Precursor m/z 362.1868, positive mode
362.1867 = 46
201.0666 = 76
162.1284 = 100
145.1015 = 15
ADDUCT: [M+H]+
NEUTRAL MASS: 361.1790
FORMULA: C22H23N3O2
FRAGMENTS: 201.0666 C11H9N2O2+; 162.1284 C11H16N+; 145.1015 C11H13+
SMILES: Cc1ccc(C2CCCN2C(=O)CCc2nc3ccccc3c(=O)[nH]2)cc1
NAME: 2-{3-[2-(4-methylphenyl)pyrrolidin-1-yl]-3-oxopropyl}-3,4-dihydroquinazolin-4-one
INSTRUMENT: Bruker timsTOF Pro 2
COLLISION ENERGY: 20 eV
CCS: 191.4
